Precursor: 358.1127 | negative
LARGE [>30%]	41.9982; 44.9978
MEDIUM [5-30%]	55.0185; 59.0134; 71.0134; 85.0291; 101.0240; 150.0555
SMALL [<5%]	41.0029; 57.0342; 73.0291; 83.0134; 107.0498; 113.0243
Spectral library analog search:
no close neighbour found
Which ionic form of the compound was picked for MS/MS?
[M+HCOO]-
Exact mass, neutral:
313.1162
Candidate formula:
C14H19NO7
Peak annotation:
150.0555 C8H8NO2-; 101.0240 C4H5O3-; 85.0291 C4H5O2-; 71.0134 C3H3O2-; 59.0134 C2H3O2-; 55.0185 C3H3O-; 44.9978 CHO2-; 41.9982 CNO-
Class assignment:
Lipids and lipid-like molecules > Fatty Acyls > Fatty acyl glycosides
Functional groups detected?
amide; alcohol; glycoside; benzene ring
Output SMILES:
NC(=O)C(OC1OC(CO)C(O)C(O)C1O)c1ccccc1
Library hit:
(2R)-2-phenyl-2-[(2S,3R,4S,5S,6R)-3,4,5-trihydroxy-6-(hydroxymethyl)oxan-2-yl]oxyacetamide
MS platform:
Orbitrap ID-X
Energy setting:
60% (normalized)
